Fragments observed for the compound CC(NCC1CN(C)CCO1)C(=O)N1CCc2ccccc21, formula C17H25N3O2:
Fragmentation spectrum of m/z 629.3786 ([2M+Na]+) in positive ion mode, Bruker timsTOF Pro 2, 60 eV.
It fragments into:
326.1834 100
136.0866 25 C7H10N3+
105.0719 19 C8H9+
CCS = 252.7
